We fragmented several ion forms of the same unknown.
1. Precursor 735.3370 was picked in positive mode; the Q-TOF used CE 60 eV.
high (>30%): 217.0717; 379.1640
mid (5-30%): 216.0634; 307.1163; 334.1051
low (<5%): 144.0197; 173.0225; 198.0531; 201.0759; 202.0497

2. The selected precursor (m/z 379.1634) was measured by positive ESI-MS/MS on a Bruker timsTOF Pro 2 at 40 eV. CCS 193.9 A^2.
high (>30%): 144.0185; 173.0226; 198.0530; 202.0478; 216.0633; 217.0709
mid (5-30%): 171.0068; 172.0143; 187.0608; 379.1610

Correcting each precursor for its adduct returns 356.1739 from 735.3370 as [2M+Na]+; 356.1742 from 379.1634 as [M+Na]+.
1. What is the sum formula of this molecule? C20H24N2O4
2. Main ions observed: from the [M+Na]+ precursor, 217.0709 C10H12NNaO3+; 216.0633 C10H11NNaO3+; 202.0478 C9H9NNaO3+; 198.0530 C10H9NNaO2+; 173.0226 C10H5O3+
3. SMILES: COc1cccc(C(=O)N(C)C)c1OCC(=O)Nc1cccc(C)c1C
